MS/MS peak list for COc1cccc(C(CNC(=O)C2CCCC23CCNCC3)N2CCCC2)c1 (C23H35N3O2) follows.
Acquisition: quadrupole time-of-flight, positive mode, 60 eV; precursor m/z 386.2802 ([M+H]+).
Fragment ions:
mid-size peaks (5 to 30%) at m/z 82.065	150.092	106.066	122.097.
big peaks (over 30%) at m/z 166.123	123.081	148.113	80.050.
Ion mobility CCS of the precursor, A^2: 199.3
